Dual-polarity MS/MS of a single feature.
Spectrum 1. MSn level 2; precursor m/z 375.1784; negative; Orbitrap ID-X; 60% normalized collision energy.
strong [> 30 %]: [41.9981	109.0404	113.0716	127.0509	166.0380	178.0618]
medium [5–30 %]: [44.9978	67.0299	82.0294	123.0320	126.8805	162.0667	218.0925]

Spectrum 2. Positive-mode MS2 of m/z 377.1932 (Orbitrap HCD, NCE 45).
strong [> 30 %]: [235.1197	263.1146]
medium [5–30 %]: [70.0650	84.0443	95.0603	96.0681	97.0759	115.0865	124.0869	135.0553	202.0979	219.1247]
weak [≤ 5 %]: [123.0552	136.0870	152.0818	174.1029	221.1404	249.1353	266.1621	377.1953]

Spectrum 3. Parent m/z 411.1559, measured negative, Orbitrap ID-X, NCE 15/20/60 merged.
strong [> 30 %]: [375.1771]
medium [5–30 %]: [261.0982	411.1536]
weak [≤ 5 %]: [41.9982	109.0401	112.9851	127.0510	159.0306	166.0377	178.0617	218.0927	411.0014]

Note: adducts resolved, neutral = 376.1857 from 375.1784 as [M-H]-, 376.1859 from 377.1932 as [M+H]+, 376.1865 from 411.1559 as [M+Cl]-.
{"formula": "C17H24N6O4", "fragments": "from the [M+H]+ precursor, 263.1146 C12H15N4O3+; 235.1197 C11H15N4O2+; 135.0553 C7H7N2O+; 124.0869 C6H10N3+; 70.0650 C4H8N+", "smiles": "Cn1cncc1CC(NC(=O)C1CCC(=O)N1)C(=O)N1CCCC1C(N)=O"}
